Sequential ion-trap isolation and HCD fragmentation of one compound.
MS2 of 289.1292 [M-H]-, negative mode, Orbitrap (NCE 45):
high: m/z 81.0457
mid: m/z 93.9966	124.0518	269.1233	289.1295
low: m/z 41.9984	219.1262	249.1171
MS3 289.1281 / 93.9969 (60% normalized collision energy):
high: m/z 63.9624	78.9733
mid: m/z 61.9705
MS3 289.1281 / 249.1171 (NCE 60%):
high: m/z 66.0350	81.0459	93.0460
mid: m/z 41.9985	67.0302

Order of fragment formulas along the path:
C12H16F3N4O-, minus F2H2 gives C12H14FN4O-
Formula: C12H17F3N4O
Smiles: C1(NC(=O)c2cnc(C)[nH]2)CCN(CC(F)(F)F)CC1
